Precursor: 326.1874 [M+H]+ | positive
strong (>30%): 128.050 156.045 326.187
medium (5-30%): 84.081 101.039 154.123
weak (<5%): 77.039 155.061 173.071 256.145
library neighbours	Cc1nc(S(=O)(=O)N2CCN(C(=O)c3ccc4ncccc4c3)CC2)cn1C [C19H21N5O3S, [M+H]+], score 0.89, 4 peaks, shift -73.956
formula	C19H23N3O2
fragments	256.145 C15H18N3O+, 156.045 C10H6NO+, 154.123 C9H16NO+, 128.050 C9H6N+, 84.081 C5H10N+
diagnostic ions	84.081 = tetrahydropyridinium (piperidine type)
groups	amide; benzene ring; pyridine; piperidine
smiles	CC(C)C(=O)N1CCC(NC(=O)c2cccc3cccnc23)CC1
instrument	Bruker timsTOF Pro 2
collision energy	20/40/60 eV combined
ccs	176.6
